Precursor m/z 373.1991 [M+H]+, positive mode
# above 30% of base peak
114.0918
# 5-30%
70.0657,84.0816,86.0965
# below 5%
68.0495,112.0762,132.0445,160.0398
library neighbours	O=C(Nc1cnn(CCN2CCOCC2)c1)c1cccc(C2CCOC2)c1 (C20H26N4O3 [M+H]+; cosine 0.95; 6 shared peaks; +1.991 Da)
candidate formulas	C11H30ClN8O2P (+0.1 ppm), C16H29N4O4P (-2.2 ppm), C18H24N6O3 (+2.2 ppm), C14H29FN2O8 (+2.8 ppm), C16H34FO4PS (+5.0 ppm); 67 CHNOPSFCl formulas within 10 ppm
formula	C18H24N6O3
smiles	NC(=O)NCc1ccc(C(=O)Nc2cnn(CCN3CCOCC3)c2)cc1
instrument	Bruker timsTOF Pro 2
collision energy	60 eV
ccs	200.9
